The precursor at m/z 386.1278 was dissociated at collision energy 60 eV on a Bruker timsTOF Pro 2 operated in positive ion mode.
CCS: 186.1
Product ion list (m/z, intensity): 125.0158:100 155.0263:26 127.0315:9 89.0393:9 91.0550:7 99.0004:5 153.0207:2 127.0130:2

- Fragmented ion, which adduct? [M+H]+
- State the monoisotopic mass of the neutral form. 385.1193
- What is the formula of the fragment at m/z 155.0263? C8H8ClO+
- Formula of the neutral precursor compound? C20H20ClN3O3
- Please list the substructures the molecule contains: methoxy; tertiary amine; benzene ring; morpholine; aryl chloride
- What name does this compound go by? 4-[(2-chloro-6-methoxyphenyl)methyl]-3-(3-phenyl-1,2,4-oxadiazol-5-yl)morpholine
- Which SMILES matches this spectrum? COc1cccc(Cl)c1CN1CCOCC1c1nc(-c2ccccc2)no1
